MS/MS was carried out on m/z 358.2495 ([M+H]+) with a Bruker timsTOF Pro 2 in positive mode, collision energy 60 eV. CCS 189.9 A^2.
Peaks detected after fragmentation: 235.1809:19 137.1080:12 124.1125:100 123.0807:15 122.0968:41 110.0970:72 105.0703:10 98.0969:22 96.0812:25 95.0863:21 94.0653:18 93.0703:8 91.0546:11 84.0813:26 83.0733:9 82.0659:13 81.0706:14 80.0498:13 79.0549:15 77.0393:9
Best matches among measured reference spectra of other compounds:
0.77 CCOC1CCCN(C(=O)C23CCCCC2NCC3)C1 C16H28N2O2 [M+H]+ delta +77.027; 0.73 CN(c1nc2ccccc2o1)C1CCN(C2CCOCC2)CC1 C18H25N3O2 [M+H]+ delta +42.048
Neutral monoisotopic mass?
357.2416
Give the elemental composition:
C21H31N3O2
Formula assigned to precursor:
C21H32N3O2+
Give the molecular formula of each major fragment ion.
124.1125 C8H14N+; 122.0968 C8H12N+; 110.0970 C7H12N+; 96.0812 C6H10N+; 84.0813 C5H10N+
Key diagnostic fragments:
84.0813 = tetrahydropyridinium (piperidine type)
Enter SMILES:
COc1cccc(NC2CCN(CCCC3(C#N)CCOCC3)CC2)c1
